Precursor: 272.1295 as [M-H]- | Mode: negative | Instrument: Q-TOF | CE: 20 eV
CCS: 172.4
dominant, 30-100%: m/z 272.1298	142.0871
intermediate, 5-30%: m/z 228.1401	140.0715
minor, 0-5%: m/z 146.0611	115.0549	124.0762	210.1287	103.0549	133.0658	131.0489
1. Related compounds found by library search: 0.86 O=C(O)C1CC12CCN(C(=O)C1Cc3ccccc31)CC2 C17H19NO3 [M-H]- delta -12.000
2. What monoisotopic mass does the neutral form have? 273.1365
3. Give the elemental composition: C16H19NO3
4. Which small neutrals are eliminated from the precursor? CO2 (carbon dioxide) to 228.1401
5. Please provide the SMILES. CC1CC(C(=O)O)CCN1C(=O)C1Cc2ccccc21
